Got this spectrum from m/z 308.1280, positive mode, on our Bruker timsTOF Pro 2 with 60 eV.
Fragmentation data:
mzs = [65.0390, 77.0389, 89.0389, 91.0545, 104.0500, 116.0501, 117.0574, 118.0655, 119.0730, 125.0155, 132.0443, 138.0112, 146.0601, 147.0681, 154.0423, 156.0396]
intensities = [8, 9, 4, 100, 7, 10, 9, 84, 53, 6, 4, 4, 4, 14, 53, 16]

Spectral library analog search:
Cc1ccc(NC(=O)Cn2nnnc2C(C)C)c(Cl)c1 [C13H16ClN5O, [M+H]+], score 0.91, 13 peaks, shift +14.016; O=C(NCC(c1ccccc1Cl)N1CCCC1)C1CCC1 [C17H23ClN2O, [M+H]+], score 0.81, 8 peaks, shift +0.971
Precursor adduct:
[M+H]+
Possible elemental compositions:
C14H18ClN5O (+2.4 ppm), C12H22FN3OS2 (+6.2 ppm), C10H22N5O2PS (-8.0 ppm); 39 CHNOPSFCl formulas within 10 ppm
MolecularFormula:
C14H18ClN5O
Diagnostic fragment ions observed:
125.0155 = chlorobenzyl; 77.0389 = phenyl
Substructures:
amide; benzene ring; aryl chloride
What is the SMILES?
c1(C(C)(C)C)nnnn1CC(=O)Nc1ccc(C)cc1Cl
